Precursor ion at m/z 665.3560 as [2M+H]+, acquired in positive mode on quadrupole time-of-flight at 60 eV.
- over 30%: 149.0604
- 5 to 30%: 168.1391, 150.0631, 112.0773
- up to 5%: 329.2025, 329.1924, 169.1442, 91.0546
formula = C18H24N2O4
fragments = 149.0604 C9H9O2+; 112.0773 C6H10NO+; 91.0546 C7H7+
smiles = COc1cccc(C(=O)NC2CCC(=O)NC2C2CCCO2)c1C
